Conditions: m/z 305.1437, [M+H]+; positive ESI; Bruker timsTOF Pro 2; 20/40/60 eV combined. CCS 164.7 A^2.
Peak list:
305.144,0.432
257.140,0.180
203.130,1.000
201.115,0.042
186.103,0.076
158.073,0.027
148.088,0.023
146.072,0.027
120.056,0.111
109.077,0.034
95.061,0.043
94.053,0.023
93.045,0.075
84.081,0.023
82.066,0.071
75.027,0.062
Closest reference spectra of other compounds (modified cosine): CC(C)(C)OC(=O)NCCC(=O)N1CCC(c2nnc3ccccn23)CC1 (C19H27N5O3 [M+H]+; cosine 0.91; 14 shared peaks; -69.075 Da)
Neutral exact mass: 304.1358
Formula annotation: C15H20N4OS
Elemental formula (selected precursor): C15H21N4OS+
Identify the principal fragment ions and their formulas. 257.140 C14H17N4O+, 203.130 C11H15N4+, 120.056 C6H6N3+
Best-matching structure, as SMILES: CSCCC(=O)N1CCC(c2nnc3ccccn23)CC1
